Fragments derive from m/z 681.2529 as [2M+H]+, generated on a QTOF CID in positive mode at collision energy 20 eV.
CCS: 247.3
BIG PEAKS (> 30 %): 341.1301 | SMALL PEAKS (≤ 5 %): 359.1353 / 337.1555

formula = C19H17FN2O3
precursor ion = C38H35F2N4O6+
fragments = 341.1301 C19H18FN2O3+
